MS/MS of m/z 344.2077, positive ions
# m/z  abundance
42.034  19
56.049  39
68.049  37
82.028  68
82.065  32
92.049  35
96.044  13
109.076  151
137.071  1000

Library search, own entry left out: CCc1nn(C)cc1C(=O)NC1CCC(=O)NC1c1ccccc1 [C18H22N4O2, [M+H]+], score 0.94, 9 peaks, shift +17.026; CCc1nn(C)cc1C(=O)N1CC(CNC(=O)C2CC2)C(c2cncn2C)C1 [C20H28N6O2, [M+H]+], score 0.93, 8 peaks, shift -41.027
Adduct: [M+H]+
Anyone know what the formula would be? C18H25N5O2
Key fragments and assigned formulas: 137.071 C7H9N2O+, 109.076 C6H9N2+, 92.049 C6H6N+, 82.028 C4H4NO+
double_bond_equivalents: 9
Assigned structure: C12CCN(C(=O)c3cn(C)nc3CC)C1(c1nnc(C(C)C)o1)CC2
Which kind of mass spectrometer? Orbitrap ID-X
Which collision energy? NCE 60%
